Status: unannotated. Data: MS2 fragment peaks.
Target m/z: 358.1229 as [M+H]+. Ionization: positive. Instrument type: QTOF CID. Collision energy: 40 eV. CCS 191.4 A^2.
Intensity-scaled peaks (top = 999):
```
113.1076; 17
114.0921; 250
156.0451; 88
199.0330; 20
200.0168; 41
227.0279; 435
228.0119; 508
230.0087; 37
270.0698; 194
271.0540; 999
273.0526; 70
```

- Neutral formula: C18H19N3O3S
- Structural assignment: C(=O)(NCCNC(=O)C(C)C)c1csc(-c2cc3ccccc3o2)n1
